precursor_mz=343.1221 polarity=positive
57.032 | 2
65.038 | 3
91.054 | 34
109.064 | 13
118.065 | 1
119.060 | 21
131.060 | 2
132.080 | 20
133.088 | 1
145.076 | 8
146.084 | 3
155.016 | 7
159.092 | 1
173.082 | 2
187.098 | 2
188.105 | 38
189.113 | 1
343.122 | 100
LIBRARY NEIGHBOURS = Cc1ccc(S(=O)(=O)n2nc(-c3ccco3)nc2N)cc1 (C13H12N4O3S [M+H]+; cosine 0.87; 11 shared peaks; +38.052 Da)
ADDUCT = [M+H]+
NEUTRAL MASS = 342.1150
CANDIDATE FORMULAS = C13H23FO7S (-0.1 ppm), C17H18N4O2S (-0.7 ppm), C11H21Cl2FN6O (+3.0 ppm), C12H21F3N4S2 (-3.4 ppm); 37 CHNOPSFCl formulas within 5 ppm
FORMULA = C17H18N4O2S
PRECURSOR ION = C17H19N4O2S+
FRAGMENTS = 188.105 C10H12N4+; 155.016 C7H7O2S+; 91.054 C7H7+
SMILES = Cc1ccc(S(=O)(=O)n2nc(-c3ccc(C)c(C)c3)nc2N)cc1
NAME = 3-(3,4-DIMETHYLPHENYL)-1-(4-METHYLBENZENESULFONYL)-1H-1,2,4-TRIAZOL-5-AMINE
INSTRUMENT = Orbitrap ID-X
COLLISION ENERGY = merged NCE 15/20/30/60
